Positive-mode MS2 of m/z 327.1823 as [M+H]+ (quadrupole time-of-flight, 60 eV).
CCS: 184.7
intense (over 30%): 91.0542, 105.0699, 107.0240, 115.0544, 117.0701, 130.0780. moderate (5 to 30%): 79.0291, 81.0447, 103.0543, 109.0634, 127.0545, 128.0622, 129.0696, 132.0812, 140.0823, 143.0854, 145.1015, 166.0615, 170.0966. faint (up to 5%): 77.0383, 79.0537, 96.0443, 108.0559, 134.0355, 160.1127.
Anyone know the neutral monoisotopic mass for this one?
326.1743
m/z 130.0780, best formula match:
C10H10+
Neutral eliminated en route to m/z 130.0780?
C8H13N4O2
Which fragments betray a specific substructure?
91.0542 = benzyl/tropylium
Molecular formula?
C18H22N4O2
Identify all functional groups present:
methoxy, urea, benzene ring, pyrimidine
In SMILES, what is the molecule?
CCC1c2ccccc2CCN1C(=O)Nc1cc(COC)ncn1
